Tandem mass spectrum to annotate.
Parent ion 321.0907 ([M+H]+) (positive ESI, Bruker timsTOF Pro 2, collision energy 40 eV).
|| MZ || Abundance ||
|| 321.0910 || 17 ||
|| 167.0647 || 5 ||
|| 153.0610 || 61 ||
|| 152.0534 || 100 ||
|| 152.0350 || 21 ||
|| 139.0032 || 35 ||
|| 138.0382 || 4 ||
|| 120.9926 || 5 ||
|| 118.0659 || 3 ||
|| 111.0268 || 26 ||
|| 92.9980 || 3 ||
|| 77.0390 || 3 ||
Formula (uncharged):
C15H16N2O4S
Which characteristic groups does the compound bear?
carboxylic acid; amide; furan; thiazole
Canonical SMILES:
Cc1nc2c(s1)C(N(C)C(=O)c1cc(C(=O)O)co1)CCC2
Best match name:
5-[methyl(2-methyl-4,5,6,7-tetrahydro-1,3-benzothiazol-7-yl)carbamoyl]furan-3-carboxylic acid
